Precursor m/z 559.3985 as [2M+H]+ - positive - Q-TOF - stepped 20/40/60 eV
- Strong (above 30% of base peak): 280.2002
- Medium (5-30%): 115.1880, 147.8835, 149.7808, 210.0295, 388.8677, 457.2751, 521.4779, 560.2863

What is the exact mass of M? 279.1947. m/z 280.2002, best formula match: C15H26N3O2+. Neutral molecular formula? C15H25N3O2. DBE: 5. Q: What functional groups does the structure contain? amide; pyrazole. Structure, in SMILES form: CCCOC1CCCN(C(=O)c2n[nH]c(C)c2C)CC1.
